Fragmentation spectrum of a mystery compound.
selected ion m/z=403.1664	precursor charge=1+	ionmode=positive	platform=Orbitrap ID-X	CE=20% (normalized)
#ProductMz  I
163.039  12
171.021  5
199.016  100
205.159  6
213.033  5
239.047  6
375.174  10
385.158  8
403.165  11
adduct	[M+H]+
neutral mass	402.1598
precursor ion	C23H28ClO4+
fragments	375.174 C22H28ClO3+; 199.016 C9H8ClO3+; 163.039 C9H7O3+
neutral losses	CO (carbon monoxide) to 375.174
formula	C23H27ClO4
rdbe	10
class	Organooxygen compounds / Carbonyl compounds
groups	ketone; aldehyde; phenol; benzene ring; aryl chloride
smiles	CC(C=CC1(C)C(C)C=CC(=O)C1C)=CCc1c(O)c(Cl)c(C)c(C=O)c1O
name	Ilicicolin E
reported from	Neonectria ditissima
